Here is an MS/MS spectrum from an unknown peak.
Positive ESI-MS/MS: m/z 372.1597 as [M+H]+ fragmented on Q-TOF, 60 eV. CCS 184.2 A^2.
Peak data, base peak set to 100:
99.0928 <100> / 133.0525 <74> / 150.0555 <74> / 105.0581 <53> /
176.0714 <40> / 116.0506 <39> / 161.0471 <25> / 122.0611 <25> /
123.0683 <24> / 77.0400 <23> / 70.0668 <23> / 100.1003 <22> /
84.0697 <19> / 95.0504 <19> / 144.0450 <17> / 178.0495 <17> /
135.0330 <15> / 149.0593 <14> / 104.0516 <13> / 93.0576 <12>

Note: [M+H]+ assumed; M = 372.1597 - 1.0073 = 371.1524 Da.
74 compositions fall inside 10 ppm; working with C16H25N3O5S (+2.5 ppm; RDBE 6).
Peak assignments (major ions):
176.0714 C10H10NO2+, loss of C6H16N2O3S
150.0555 C8H8NO2+, loss of C8H18N2O3S
133.0525 C8H7NO+, loss of C8H19N2O4S
123.0683 C7H9NO+, loss of C9H17N2O4S
122.0611 C7H8NO+, loss of C9H18N2O4S
116.0506 C8H6N+, loss of C8H20N2O5S
105.0581 C7H7N+, loss of C9H19N2O5S
99.0928 C5H11N2+, loss of C11H15NO5S
77.0400 C6H5+, loss of C10H21N3O5S; phenyl
Proposed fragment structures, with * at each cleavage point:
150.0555 *C(=O)Nc1cc(*)ccc1OC
123.0683 *Nc1cc(*)ccc1OC
122.0611 *Nc1cc(*)ccc1OC
99.0928 *N1CCN(C)CC1
The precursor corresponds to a C16H25N3O5S species with structure COc1ccc(S(=O)(=O)N2CCN(C)CC2)cc1NC(=O)C(C)OC.
